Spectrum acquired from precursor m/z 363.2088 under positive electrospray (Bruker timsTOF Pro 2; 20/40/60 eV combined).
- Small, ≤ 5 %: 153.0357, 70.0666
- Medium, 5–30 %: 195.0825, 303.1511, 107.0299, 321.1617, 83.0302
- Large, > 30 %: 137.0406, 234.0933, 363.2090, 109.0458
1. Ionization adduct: [M+H]+
2. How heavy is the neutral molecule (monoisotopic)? 362.2006
3. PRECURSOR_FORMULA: C20H28FN2O3+
4. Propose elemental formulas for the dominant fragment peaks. 234.0933 C13H13FNO2+, 137.0406 C8H6FO+, 109.0458 C7H6F+
5. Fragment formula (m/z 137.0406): C8H6FO+
6. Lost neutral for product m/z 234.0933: C7H15NO
7. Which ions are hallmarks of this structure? 109.0458 = fluorobenzyl; 70.0666 = pyrrolinium (proline/pyrrolidine immonium)
8. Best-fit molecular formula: C20H27FN2O3
9. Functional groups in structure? amide, benzene ring, pyrrolidine, aryl fluoride
10. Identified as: 1-{4-fluoro-3-[(propan-2-yloxy)methyl]benzoyl}-3-(pyrrolidine-1-carbonyl)pyrrolidine
11. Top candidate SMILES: CC(C)OCc1cc(C(=O)N2CCC(C(=O)N3CCCC3)C2)ccc1F
